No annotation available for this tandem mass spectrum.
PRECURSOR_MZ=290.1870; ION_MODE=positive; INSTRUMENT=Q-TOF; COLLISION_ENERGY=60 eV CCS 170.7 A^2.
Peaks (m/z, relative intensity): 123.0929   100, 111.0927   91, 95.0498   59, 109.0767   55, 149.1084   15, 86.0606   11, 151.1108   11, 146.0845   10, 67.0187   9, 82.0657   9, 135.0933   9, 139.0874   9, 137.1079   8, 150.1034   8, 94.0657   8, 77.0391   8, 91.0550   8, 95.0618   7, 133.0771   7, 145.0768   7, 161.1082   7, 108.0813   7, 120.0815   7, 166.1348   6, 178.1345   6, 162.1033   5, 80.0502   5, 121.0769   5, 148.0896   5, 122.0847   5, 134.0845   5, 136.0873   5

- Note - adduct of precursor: [M+H]+
- MONOISOTOPIC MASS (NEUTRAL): 289.1790
- Proposed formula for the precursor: C16H24N3O2+
- Major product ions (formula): 149.1084 C9H13N2+, 123.0929 C7H11N2+, 111.0927 C6H11N2+, 109.0767 C6H9N2+, 95.0498 C6H7O+
- Peak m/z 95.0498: C6H7O+
- Neutral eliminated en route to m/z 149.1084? C7H11NO2
- Molecular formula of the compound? C16H23N3O2
- rdbe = 7
- Notes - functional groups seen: amide; pyrazole
- Give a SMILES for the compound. Cc1nn(C)c(C)c1C1OCCC1NC(=O)C=C1CCC1
